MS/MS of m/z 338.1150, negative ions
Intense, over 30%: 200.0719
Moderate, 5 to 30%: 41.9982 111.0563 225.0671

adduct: [M-H]-
neutral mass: 339.1219
candidate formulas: C11H17N9O2S (-0.9 ppm), C18H17N3O4 (+1.1 ppm), C13H18ClN7O2 (+3.6 ppm), C16H22NO5P (-3.8 ppm); 29 CHNOPSFCl formulas within 5 ppm
formula: C18H17N3O4
precursor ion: C18H16N3O4-
diagnostic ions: 41.9982 = cyanate
smiles: Cc1noc(NC(=O)c2c(O)c3cccc4c3n(c2=O)CCC4)c1C
instrument: Orbitrap ID-X
collision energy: NCE 45%
